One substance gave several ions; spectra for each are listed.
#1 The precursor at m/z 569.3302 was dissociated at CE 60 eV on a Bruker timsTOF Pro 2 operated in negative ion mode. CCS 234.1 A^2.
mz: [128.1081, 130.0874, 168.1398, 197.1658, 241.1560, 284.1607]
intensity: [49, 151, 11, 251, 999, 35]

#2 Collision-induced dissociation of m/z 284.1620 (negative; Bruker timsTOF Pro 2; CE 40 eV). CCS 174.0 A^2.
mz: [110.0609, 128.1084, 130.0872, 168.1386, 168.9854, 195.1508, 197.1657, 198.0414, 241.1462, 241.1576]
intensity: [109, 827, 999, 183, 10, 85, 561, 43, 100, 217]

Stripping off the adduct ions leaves 285.1687 from 569.3302 as [2M-H]-, 285.1693 from 284.1620 as [M-H]-.
Formula	C13H23N3O4
Fragments	from the [2M-H]- precursor, 284.1607 C13H22N3O4-, 241.1560 C12H21N2O3-, 197.1658 C11H21N2O-, 130.0874 C6H12NO2-, 128.1081 C7H14NO-
Smiles	CCC(C)C(NC(=O)C1CCCN(C(N)=O)C1)C(=O)O
Name	(2S,3S)-2-[(1-carbamoylpiperidin-3-yl)formamido]-3-methylpentanoic acid
